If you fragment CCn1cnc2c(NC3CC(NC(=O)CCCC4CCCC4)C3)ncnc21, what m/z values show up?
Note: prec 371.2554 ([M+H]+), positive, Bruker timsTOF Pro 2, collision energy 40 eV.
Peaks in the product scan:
<mz>70.0653</mz><i>261</i>
<mz>79.0545</mz><i>88</i>
<mz>93.0701</mz><i>144</i>
<mz>121.1017</mz><i>250</i>
<mz>136.0622</mz><i>97</i>
<mz>162.0785</mz><i>39</i>
<mz>164.0938</mz><i>865</i>
<mz>171.0678</mz><i>43</i>
<mz>188.0943</mz><i>129</i>
<mz>190.1092</mz><i>230</i>
<mz>199.0983</mz><i>79</i>
<mz>201.1019</mz><i>91</i>
<mz>208.1702</mz><i>68</i>
<mz>216.1252</mz><i>1000</i>
<mz>233.1511</mz><i>71</i>
<mz>371.2557</mz><i>90</i>
Collision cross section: 206.2
